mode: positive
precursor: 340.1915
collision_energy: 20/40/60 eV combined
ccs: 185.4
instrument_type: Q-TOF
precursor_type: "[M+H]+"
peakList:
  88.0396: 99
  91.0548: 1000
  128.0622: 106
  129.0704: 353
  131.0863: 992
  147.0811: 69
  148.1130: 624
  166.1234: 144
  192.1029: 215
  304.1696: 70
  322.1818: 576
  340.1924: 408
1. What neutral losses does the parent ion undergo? H2O (water) to 322.1818
2. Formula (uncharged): C21H25NO3
3. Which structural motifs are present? amide; alcohol; benzene ring
4. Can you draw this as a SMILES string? CC(NC(=O)C1(O)CCc2ccccc2C1)C(O)Cc1ccccc1
